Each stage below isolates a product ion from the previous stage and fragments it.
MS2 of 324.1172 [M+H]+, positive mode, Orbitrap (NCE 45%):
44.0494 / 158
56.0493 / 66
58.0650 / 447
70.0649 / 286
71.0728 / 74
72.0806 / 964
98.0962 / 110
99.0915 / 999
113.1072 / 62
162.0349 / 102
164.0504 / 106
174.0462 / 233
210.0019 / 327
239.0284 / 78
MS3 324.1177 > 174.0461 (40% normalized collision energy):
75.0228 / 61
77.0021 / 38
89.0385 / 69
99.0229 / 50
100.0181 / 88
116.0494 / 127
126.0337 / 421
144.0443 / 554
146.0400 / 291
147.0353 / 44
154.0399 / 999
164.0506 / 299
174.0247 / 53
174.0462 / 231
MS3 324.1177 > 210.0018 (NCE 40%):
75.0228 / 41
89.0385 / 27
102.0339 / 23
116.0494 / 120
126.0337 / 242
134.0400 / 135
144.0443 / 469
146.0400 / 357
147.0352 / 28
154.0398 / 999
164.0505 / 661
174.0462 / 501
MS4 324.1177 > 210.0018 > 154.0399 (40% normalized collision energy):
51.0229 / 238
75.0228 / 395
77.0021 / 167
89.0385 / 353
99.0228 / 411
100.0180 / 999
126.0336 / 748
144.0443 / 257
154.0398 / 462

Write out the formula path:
C15H19FN3O2S+ -(C6H14N2)-> C9H5FNO2S+
1. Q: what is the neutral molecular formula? C15H18FN3O2S
2. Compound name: Ripasudil
3. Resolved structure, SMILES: CC1CNCCCN1S(=O)(=O)c1cccc2cncc(F)c12
